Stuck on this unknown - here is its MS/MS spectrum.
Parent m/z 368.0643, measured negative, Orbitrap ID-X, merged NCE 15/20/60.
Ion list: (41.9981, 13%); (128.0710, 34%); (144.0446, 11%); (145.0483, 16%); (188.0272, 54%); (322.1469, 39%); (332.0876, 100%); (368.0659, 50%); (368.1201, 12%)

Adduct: [M+Cl]-
Formula: C15H18ClF2NO3
Groups: amide; alcohol; benzene ring; aryl fluoride; aryl chloride
Smiles: O=C(NC(CCO)C1CCOCC1)c1cc(F)c(F)cc1Cl
